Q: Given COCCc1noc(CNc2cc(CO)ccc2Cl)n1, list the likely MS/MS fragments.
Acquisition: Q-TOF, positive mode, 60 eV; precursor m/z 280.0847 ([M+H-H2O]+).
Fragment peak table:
65.040 6
77.041 4 "C6H5+"
89.040 10 "C7H5+"
91.055 100 "C7H7+"
97.042 10 "C4H5N2O+"
99.002 2
102.035 9 "C7H4N+"
105.051 3
105.059 3 "C7H7N+"
116.050 15 "C8H6N+"
117.058 9 "C8H7N+"
118.065 23 "C8H8N+"
119.073 24 "C8H9N+"
125.016 27 "C7H6Cl+"
127.032 3 "C7H8Cl+"
140.023 4
154.043 75 "C8H9ClN+"
CCS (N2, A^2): 158.3
